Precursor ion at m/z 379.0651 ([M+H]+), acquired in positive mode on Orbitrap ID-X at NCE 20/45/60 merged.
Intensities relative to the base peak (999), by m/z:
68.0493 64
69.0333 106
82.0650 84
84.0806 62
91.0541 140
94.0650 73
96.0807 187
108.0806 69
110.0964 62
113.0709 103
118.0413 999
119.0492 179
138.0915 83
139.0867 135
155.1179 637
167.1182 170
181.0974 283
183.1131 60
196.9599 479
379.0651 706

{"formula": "C17H19BrN2O3", "smiles": "O=C1CC2(CCN(C(=O)C3COc4ccc(Br)cc43)CC2)CN1"}
